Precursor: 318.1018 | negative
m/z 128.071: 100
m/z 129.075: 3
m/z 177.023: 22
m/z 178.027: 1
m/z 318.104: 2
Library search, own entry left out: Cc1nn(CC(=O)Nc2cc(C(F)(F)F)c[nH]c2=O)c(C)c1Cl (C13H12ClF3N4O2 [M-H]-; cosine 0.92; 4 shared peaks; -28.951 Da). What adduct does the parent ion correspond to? [M-H]-. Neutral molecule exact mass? 319.1088. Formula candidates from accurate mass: C16H18ClN3O2 (+1.0 ppm), C10H22FNO7S (-3.2 ppm), C11H18ClF4N3O (+5.1 ppm), C11H24ClFNO4P (-7.8 ppm); 55 CHNOPSFCl formulas within 10 ppm. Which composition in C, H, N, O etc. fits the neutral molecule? C16H18ClN3O2. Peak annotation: 177.023 C9H6ClN2-; 128.071 C6H10NO2-. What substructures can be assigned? carboxylic acid, tertiary amine, benzene ring, pyrrolidine, pyrazole, aryl chloride. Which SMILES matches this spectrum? CC1(C(=O)O)CCN(Cc2c[nH]nc2-c2cccc(Cl)c2)C1. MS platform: Bruker timsTOF Pro 2. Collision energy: 20 eV. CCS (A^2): 177.3.
